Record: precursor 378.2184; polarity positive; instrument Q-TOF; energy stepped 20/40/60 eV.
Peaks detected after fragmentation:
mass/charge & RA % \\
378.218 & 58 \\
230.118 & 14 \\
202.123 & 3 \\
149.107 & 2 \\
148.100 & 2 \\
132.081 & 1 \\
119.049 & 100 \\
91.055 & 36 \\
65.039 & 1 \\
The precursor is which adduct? [M+H]+. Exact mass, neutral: 377.2103. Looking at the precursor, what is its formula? C23H28N3O2+. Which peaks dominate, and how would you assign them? 230.118 C14H16NO2+, 119.049 C8H7O+, 91.055 C7H7+. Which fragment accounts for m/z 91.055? C7H7+. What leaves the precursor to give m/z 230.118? C9H12N2. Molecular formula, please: C23H27N3O2. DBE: 12. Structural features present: amide, benzene ring, pyridine, piperidine, pyrrolidine. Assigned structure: Cc1ccc(C(=O)N2CCCC(C(=O)N3CCCC3c3ccncc3)C2)cc1. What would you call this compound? 4-{1-[1-(4-methylbenzoyl)piperidine-3-carbonyl]pyrrolidin-2-yl}pyridine.
